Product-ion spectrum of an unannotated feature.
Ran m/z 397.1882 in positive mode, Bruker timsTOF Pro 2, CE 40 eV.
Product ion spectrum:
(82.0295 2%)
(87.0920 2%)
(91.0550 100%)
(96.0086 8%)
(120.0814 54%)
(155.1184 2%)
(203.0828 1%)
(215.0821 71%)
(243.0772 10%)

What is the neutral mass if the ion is [M+H]+? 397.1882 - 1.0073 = 396.1809 Da.
Got 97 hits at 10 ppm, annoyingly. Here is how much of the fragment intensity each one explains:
C18H25FN4O5 +0.1 ppm, 100%
C14H24N10O2S +1.2 ppm, 100%
C21H24N4O4 +2.9 ppm, 100%
C19H21FN8O -3.3 ppm, 100%
Parsimony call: C21H24N4O4 (+2.9 ppm, RDBE 12) beats C18H25FN4O5, which covers the fragments equally but needs more heteroatom kinds.
Annotated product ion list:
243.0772 C13H11N2O3+, loss of C8H14N2O
215.0821 C12H11N2O2+, loss of C9H14N2O2
120.0814 C8H10N+, loss of C13H15N3O4
96.0086 C4H2NO2+, loss of C17H23N3O2
91.0550 C7H7+, loss of C14H18N4O4; benzyl/tropylium
Fragment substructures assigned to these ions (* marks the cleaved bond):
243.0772 *C(=O)Cn1c(=O)ccn(Cc2ccccc2)c1=O
215.0821 *Cn1c(=O)ccn(Cc2ccccc2)c1=O
91.0550 *Cc1ccccc1
Final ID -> c1ccccc1Cn1ccc(=O)n(CC(=O)N2CCN(C(=O)C3CC3)CC2)c1=O | C21H24N4O4
